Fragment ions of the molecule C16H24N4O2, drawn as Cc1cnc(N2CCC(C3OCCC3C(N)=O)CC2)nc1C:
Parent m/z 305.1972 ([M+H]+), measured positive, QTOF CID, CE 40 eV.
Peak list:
Masse 91.055 Int. 28;
Masse 107.061 Int. 34;
Masse 119.086 Int. 23;
Masse 124.087 Int. 72;
Masse 136.087 Int. 999;
Masse 150.103 Int. 87;
Masse 162.103 Int. 62;
Masse 170.118 Int. 33;
Masse 188.118 Int. 57;
Masse 200.119 Int. 32;
Masse 202.134 Int. 95;
Masse 220.145 Int. 35;
Masse 270.161 Int. 27;
Masse 288.171 Int. 79;
Masse 305.198 Int. 60
